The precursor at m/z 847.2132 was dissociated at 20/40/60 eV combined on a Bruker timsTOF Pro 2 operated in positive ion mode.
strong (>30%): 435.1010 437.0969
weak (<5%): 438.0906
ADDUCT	[2M+Na]+
FORMULA	C21H18ClFN4O2
